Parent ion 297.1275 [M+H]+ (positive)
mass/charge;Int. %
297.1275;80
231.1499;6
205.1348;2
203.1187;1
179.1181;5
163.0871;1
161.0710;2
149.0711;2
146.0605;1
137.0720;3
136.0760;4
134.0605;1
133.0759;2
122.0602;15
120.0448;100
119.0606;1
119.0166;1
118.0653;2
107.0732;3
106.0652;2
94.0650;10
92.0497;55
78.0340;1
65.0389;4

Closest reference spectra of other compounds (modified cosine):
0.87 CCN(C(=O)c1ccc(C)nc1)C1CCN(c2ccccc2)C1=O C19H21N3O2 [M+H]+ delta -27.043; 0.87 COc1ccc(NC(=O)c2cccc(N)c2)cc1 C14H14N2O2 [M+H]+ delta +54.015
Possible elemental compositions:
C14H20N2O3S (+2.6 ppm), C13H22ClFO4 (+3.9 ppm), C6H16F4N6O3 (-6.0 ppm); 32 CHNOPSFCl formulas within 10 ppm
Which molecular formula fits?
C14H20N2O3S
Which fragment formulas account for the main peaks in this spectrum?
122.0602 C7H8NO+, 120.0448 C7H6NO+, 92.0497 C6H6N+
Molecular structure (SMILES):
S1(=O)(=O)CCC(N(CCC)C(=O)c2ccc(C)nc2)C1
Instrument:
Bruker timsTOF Pro 2
Which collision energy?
20/40/60 eV combined
Collision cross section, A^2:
170.1
